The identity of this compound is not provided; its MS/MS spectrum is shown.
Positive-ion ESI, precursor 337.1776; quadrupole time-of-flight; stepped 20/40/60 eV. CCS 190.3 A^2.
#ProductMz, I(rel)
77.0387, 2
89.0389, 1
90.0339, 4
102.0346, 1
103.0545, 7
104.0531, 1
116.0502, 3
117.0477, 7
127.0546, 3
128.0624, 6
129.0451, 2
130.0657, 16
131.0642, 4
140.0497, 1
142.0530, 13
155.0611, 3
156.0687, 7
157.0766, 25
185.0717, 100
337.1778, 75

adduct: [M+H]+
formula: C18H20N6O
smiles: CCc1nnc2n1CCN(C(=O)c1ccc(-n3cc(C)cn3)cc1)C2
